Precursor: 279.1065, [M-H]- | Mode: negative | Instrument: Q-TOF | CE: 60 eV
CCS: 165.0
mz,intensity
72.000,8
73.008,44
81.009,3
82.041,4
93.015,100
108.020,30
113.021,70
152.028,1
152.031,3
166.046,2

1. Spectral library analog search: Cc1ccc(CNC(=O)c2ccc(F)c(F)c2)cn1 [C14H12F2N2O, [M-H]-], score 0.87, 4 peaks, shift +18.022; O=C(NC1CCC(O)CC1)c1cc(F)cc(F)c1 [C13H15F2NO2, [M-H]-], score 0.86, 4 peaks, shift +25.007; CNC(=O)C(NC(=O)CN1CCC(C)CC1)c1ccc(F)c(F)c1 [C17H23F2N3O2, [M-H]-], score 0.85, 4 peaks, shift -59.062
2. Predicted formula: C13H14F2N4O
3. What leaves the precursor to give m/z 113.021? C7H10N4O
4. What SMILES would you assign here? CC(c1ccc(F)c(F)c1)N(C)C(=O)Nc1cn[nH]c1
